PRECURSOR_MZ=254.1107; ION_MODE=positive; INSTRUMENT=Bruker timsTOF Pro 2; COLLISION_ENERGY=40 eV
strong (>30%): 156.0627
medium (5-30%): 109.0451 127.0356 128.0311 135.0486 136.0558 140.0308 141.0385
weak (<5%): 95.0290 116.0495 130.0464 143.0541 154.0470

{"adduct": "[M+H]+", "formula": "C12H13F2N3O", "smiles": "CN(CC(=O)NCCC#N)c1c(F)cccc1F"}
